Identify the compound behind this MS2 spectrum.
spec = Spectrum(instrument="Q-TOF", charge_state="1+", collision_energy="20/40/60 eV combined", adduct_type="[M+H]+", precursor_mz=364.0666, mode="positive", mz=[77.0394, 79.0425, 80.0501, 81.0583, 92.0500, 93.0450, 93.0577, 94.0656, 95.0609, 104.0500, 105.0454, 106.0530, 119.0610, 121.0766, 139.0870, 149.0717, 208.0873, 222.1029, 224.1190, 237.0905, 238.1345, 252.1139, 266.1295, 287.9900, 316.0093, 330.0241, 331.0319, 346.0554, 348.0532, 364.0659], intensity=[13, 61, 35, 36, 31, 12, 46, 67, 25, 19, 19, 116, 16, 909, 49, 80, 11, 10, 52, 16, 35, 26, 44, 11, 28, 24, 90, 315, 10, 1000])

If [M+H]+ is correct, the neutral compound is 364.0666 - 1.0073 = 363.0593 Da.
The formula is C16H18BrN3O2 (+3.0 ppm, RDBE 9).
Annotated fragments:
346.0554 C16H17BrN3O+, loss of water (H2O)
331.0319 C15H14BrN3O+, loss of CH5O
266.1295 C16H16N3O+, loss of BrH3O
238.1345 C15H16N3+, loss of CH3BrO2
224.1190 C14H14N3+, loss of C2H5BrO2
149.0717 C8H9N2O+, loss of C8H10BrNO
121.0766 C7H9N2+, loss of C9H10BrNO2
106.0530 C6H6N2+, loss of C10H13BrNO2
79.0425 C5H5N+, loss of C11H14BrN2O2
ID: COc1cc(Br)cc(C)c1NC(=O)c1cc(N(C)C)ccn1  FORMULA: C16H18BrN3O2
